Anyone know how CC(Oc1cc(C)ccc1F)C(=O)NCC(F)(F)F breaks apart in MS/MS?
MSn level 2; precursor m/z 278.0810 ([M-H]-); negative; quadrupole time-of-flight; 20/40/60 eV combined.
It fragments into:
[230.081,37]
[210.074,84] C11H10F2NO-
[206.059,116] C9H8F4N-
[190.068,33]
[176.051,24] C10H7FNO-
[170.061,30] C11H8NO-
[125.041,999] C7H6FO-
[105.035,55] C7H5O-
[68.996,63] CF3-
Collision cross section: 156.5
